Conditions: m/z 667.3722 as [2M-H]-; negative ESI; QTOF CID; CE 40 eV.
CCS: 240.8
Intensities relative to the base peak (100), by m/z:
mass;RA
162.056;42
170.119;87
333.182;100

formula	C18H26N2O4
fragments	333.182 C18H25N2O4-; 170.119 C9H16NO2-; 162.056 C9H8NO2-
smiles	c1c(C)[nH]c(=O)c(CC(=O)NC(C(=O)O)C2CCCCCC2)c1C
